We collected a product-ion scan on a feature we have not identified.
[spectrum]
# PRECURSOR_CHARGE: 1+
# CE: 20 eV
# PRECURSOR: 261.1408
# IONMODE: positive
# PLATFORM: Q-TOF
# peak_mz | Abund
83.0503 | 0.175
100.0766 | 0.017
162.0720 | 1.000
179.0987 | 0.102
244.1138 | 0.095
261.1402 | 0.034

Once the [M+H]+ adduct is accounted for, M = 261.1408 - 1.0073 = 260.1335 Da.
Mass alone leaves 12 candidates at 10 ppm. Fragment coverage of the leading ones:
C12H18F2N2O2 -0.4 ppm, 21%
C15H17FN2O +4.0 ppm, 100%
C8H14F2N8 +9.9 ppm, 86%
The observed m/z 83.0503 matches C5H7O+, which is contained in C15H17FN2O and absent from C8H14F2N8.
Top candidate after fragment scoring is C15H17FN2O at +4.0 ppm with RDBE 8.
Fragment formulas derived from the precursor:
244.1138 C15H15FNO+, loss of ammonia (H3N)
179.0987 C10H12FN2+, loss of C5H6O
162.0720 C10H9FN+, loss of C5H9NO
83.0503 C5H7O+, loss of C10H11FN2
The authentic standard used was N-[2-(6-fluoro-1H-indol-3-yl)ethyl]-2-methylcyclopropane-1-carboxamide, C15H17FN2O, SMILES CC1CC1C(=O)NCCc1c[nH]c2cc(F)ccc12.
